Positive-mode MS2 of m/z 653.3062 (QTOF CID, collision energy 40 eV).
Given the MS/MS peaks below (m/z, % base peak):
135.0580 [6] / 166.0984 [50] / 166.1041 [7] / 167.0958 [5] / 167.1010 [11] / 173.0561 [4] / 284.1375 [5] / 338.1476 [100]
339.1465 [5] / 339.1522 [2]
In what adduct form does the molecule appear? [2M+Na]+
What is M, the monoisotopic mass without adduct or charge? 315.1583
Give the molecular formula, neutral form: C17H21N3O3
Resolved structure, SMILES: COCc1c(C(=O)N2CCOCC2C)cnn1-c1ccccc1
